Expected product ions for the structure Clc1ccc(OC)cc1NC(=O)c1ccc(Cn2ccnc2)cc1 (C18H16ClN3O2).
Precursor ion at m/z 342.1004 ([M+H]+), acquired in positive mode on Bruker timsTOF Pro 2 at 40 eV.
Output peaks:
[
89.039 = 7 (C7H5+)
90.046 = 28 (C7H6+)
118.041 = 72
119.049 = 45 (C8H7O+)
196.076 = 2 (C13H10NO+)
210.092 = 5 (C14H12NO+)
224.071 = 5 (C14H10NO2+)
238.087 = 10 (C15H12NO2+)
239.095 = 100
246.069 = 8 (C14H13ClNO+)
]
Ion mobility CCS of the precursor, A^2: 193.6
